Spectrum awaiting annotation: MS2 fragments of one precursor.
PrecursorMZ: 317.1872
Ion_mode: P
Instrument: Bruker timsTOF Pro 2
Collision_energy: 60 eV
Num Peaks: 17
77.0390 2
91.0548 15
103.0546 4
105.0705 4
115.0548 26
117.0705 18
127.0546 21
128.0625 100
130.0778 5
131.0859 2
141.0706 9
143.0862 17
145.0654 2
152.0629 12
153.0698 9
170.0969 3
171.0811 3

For [M+H]+ the neutral molecule weighs 317.1872 - 1.0073 = 316.1799.
formula_candidates=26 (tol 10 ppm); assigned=C18H24N2O3; error=+3.9 ppm; rdbe=8
Sub-formulas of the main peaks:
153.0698 C12H9+, loss of C6H16N2O3
152.0629 C12H8+, loss of C6H17N2O3
143.0862 C11H11+, loss of C7H14N2O3
141.0706 C11H9+, loss of C7H16N2O3
128.0625 C10H8+, loss of C8H17N2O3
127.0546 C10H7+, loss of C8H18N2O3
117.0705 C9H9+, loss of C9H16N2O3
115.0548 C9H7+, loss of C9H18N2O3
91.0548 C7H7+, loss of C11H18N2O3; benzyl/tropylium
Correct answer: CC1CC1CNC(=O)N1CCC(c2ccccc2C(=O)O)CC1 with formula C18H24N2O3
